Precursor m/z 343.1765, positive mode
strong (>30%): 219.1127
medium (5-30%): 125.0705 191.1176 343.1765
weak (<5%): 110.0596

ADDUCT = [M+H]+
CANDIDATE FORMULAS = C18H22N4O3 (+0.1 ppm), C13H23ClN8O (+2.6 ppm), C13H31ClN4S2 (+4.0 ppm), C16H27N2O4P (-4.7 ppm); 25 CHNOPSFCl formulas within 5 ppm
FORMULA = C18H22N4O3
PRECURSOR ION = C18H23N4O3+
FRAGMENTS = 219.1127 C12H15N2O2+; 191.1176 C11H15N2O+; 125.0705 C6H9N2O+
GROUPS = amide, piperidine, pyrimidine
SMILES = c1(C2CC2)cc(C(=O)N2CCCC(Oc3nc(C)cc(C)n3)C2)no1
INSTRUMENT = Orbitrap ID-X
COLLISION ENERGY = NCE 15%
